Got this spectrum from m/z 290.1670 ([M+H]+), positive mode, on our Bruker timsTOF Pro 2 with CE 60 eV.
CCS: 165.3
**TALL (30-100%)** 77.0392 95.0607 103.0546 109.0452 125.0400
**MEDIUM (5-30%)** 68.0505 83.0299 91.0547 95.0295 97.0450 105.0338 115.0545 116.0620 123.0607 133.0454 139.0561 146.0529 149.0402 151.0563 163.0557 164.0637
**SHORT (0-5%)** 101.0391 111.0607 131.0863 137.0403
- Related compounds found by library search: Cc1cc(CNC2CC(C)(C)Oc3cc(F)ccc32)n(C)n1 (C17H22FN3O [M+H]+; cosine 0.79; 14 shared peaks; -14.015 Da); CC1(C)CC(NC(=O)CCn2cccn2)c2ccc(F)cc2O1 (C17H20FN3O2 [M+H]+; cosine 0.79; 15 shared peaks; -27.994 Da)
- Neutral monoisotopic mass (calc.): 289.1590
- Proposed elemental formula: C16H20FN3O
- Fragment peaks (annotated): 125.0400 C7H6FO+, 109.0452 C7H6F+, 103.0546 C8H7+, 97.0450 C6H6F+, 95.0607 C5H7N2+
- Motif-indicating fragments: 109.0452 = fluorobenzyl, 91.0547 = benzyl/tropylium
- How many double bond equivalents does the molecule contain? 8
- Functional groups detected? secondary amine; benzene ring; imidazole; aryl fluoride
- Translate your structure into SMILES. C1(NCc2cn(C)cn2)CC(C)(C)Oc2ccc(F)cc21
